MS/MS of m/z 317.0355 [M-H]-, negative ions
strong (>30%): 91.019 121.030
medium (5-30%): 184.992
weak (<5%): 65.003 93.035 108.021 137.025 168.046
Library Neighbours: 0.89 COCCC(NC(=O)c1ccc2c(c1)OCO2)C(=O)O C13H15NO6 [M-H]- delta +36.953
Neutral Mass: 318.0423
Formula: C13H10N4O4S
Precursor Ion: C13H9N4O4S-
Fragments: 121.030 C7H5O2-; 91.019 C6H3O-
Smiles: O=S(=O)(Nc1ccc2[nH]nnc2c1)c1ccc2c(c1)OCO2
Instrument: Bruker timsTOF Pro 2
Collision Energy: 60 eV
Ccs: 169.6
